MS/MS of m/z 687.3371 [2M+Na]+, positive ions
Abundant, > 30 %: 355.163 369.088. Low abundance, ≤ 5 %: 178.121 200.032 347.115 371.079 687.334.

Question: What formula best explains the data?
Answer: C18H24N2O4
Question: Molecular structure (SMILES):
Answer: O=C(O)c1cccc(CNC(=O)N2CCC(OC3CCC3)CC2)c1
Question: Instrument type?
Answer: Bruker timsTOF Pro 2
Question: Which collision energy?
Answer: 20/40/60 eV combined
Question: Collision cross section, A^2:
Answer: 246.7
